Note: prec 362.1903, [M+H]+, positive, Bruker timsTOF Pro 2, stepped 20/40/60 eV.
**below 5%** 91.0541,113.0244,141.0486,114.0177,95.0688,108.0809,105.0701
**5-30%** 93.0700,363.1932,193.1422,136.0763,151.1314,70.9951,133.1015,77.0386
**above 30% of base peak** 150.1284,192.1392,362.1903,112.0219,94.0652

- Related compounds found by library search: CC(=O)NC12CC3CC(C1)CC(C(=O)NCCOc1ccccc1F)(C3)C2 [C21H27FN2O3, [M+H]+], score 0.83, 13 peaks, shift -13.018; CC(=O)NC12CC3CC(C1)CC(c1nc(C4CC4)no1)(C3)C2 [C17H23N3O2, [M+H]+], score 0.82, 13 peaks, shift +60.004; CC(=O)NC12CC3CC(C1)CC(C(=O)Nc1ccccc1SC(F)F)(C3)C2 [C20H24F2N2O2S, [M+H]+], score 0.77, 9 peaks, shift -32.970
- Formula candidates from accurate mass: C19H27N3O2S (+1.7 ppm), C14H22F3N7O (-2.1 ppm), C15H27N3O7 (-5.2 ppm), C16H28ClF4NO (+9.6 ppm); 57 CHNOPSFCl formulas within 10 ppm
- Write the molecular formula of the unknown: C19H27N3O2S
- Any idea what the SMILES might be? CC(=O)NC12CC3CC(C1)CC(C(=O)N(C)Cc1csc(C)n1)(C3)C2
- Which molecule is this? 3-acetamido-N-methyl-N-[(2-methyl-1,3-thiazol-4-yl)methyl]adamantane-1-carboxamide
